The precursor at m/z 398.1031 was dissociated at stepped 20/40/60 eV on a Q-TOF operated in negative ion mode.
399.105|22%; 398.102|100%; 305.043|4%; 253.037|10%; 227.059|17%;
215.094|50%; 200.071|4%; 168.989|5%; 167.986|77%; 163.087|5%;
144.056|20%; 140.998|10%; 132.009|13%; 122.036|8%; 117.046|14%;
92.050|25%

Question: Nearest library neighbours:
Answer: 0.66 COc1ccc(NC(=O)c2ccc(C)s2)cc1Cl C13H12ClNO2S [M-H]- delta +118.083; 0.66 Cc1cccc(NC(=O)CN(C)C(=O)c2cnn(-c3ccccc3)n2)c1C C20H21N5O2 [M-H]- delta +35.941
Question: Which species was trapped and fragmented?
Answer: [M-H]-
Question: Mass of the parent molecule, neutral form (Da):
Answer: 399.1098
Question: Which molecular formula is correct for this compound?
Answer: C19H18ClN5O3
Question: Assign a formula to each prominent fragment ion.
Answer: 227.059 C10H12ClN2O2-; 215.094 C11H11N4O-; 167.986 C7H3ClNO2-; 144.056 C8H6N3-; 92.050 C6H6N-
Question: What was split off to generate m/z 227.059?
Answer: C9H5N3O
Question: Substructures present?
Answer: amide; methoxy; benzene ring; aryl chloride
Question: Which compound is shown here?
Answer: N-(5-chloro-2-methoxyphenyl)-2-[N-methyl-1-(2-phenyl-2H-1,2,3-triazol-4-yl)formamido]acetamide
Question: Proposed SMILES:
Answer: COc1ccc(Cl)cc1NC(=O)CN(C)C(=O)c1cnn(-c2ccccc2)n1
